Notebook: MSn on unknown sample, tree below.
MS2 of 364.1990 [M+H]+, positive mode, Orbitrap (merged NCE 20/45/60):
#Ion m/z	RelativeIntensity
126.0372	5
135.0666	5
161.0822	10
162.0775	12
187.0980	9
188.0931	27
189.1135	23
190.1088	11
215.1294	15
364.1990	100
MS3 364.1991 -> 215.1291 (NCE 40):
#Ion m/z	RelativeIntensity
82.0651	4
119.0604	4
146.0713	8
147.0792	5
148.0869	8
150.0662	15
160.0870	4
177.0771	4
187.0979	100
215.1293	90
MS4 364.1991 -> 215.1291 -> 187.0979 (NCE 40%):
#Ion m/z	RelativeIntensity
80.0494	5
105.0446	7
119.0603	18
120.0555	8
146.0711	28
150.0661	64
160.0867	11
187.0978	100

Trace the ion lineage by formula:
C18H22N9+ -(C6H7N5)-> C12H15N4+ -(C2H4)-> C10H11N4+
Formula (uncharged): C18H21N9
Structure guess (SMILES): c1(N2CCCN(c3ccc4nnc(C)n4n3)CC2)nccn2nc(C)cc12
